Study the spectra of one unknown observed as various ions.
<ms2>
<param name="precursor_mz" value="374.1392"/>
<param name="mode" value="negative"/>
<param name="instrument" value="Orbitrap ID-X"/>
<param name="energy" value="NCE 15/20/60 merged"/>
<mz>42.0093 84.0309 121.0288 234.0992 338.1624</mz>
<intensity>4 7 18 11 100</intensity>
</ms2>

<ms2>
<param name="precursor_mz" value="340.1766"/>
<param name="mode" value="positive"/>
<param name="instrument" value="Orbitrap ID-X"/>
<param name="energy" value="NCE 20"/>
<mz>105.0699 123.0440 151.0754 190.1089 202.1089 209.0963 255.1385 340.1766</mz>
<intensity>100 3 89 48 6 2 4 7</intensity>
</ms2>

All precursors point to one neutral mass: 339.1698 from 374.1392 as [M+Cl]-; 339.1693 from 340.1766 as [M+H]+.
Deduce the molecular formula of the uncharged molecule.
C18H21N5O2
Fragment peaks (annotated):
from the [M+H]+ precursor, 255.1385 C17H19O2+; 202.1089 C10H12N5+; 190.1089 C9H12N5+; 151.0754 C9H11O2+; 105.0699 C8H9+
Structure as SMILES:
CCOc1cccc(CNc2nn[nH]n2)c1OCc1ccc(C)cc1
